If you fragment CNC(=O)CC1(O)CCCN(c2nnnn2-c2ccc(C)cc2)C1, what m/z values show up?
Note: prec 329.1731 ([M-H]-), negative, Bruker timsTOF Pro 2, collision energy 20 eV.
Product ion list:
>30% at m/z 256.121 [C13H14N5O-]; 131.061.
5-30% at m/z 210.103.
<5% at m/z 329.176 [C16H21N6O2-]; 286.156; 186.080 [C9H8N5-]; 153.103 [C8H13N2O-]; 72.047 [C3H6NO-].
Collision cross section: 173.9
